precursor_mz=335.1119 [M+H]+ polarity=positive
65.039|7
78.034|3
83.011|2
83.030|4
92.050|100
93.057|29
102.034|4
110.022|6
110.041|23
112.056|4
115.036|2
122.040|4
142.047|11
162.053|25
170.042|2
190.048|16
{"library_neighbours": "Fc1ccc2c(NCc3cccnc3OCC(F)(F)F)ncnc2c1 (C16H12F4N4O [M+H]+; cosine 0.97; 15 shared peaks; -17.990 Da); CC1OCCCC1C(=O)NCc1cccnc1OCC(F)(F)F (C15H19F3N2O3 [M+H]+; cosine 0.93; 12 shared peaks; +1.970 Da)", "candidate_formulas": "C16H13F3N4O (+1.4 ppm), C9H20ClFN4O6 (-2.7 ppm), C13H15ClN8O (-3.3 ppm); 83 CHNOPSFCl formulas within 10 ppm", "formula": "C16H13F3N4O", "fragments": "190.048 C8H7F3NO+; 162.053 C7H7F3N+; 142.047 C7H6F2N+; 102.034 C7H4N+; 92.050 C6H6N+", "smiles": "FC(F)(F)COc1ncccc1CNc1ncnc2ccccc12", "instrument": "Bruker timsTOF Pro 2", "collision_energy": "60 eV", "ccs": "169.8"}
